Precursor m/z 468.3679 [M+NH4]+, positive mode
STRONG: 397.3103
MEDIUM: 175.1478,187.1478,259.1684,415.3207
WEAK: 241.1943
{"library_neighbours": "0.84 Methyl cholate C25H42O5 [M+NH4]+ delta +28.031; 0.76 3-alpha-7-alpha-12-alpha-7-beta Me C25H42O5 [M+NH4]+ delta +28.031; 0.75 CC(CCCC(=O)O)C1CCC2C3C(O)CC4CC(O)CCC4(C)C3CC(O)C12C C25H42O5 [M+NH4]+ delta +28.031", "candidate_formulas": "C27H46O5 (-1.0 ppm), C21H47N4O4P (+1.3 ppm), C18H40F2N10O (-3.1 ppm), C20H44ClFN8 (-4.6 ppm), C23H42N6O3 (+5.0 ppm); 17 CHNOPSFCl formulas within 5 ppm", "formula": "C27H46O5", "fragments": "415.3207 C27H43O3+; 397.3103 C27H41O2+; 259.1684 C17H23O2+; 187.1478 C14H19+; 175.1478 C13H19+", "class": "Lipids and lipid-like molecules > Steroids and steroid derivatives > Bile acids, alcohols and derivatives", "smiles": "CCC1C(O)C2C(CC(O)C3(C)C(C(C)CC(C)C(=O)O)CCC23)C2(C)CCC(O)CC12", "instrument": "Orbitrap ID-X", "collision_energy": "NCE 20%"}
